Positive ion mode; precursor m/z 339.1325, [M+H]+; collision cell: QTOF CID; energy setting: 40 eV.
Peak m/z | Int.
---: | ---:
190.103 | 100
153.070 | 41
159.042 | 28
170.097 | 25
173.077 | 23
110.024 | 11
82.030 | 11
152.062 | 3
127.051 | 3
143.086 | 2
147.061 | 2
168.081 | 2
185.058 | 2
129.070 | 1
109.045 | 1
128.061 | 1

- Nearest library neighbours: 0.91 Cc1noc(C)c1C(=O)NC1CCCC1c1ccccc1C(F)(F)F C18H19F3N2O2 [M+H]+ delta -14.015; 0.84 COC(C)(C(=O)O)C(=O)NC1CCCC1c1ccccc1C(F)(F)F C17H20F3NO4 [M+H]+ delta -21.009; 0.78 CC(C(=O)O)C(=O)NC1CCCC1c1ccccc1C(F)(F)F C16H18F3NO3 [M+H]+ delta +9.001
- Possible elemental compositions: C13H23ClN2O6 (+2.2 ppm), C7H18F4N8OS (-2.4 ppm), C17H17F3N2O2 (+3.0 ppm), C15H14N8O2 (+3.7 ppm), C7H21F3N8S2 (-9.0 ppm); 70 CHNOPSFCl formulas within 10 ppm
- Give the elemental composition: C17H17F3N2O2
- Write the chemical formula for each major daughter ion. 159.042 C8H6F3+; 127.051 C5H7N2O2+; 110.024 C5H4NO2+
- If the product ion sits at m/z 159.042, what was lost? C9H12N2O2
- In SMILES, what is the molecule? Cc1cc(C(=O)NC2CCCC2c2ccccc2C(F)(F)F)on1
